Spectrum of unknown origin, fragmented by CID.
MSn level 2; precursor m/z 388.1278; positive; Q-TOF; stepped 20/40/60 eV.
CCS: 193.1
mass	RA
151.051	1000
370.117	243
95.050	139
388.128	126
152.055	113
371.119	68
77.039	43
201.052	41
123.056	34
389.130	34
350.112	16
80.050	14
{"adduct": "[M+H]+", "precursor_ion": "C20H17F3N3O2+", "fragments": "370.117 C20H15F3N3O+, 151.051 C7H7N2O2+, 77.039 C6H5+", "formula": "C20H16F3N3O2", "smiles": "Cc1n[nH]c(=O)c(C(=O)Nc2ccc(-c3ccccc3)c(C(F)(F)F)c2)c1C"}
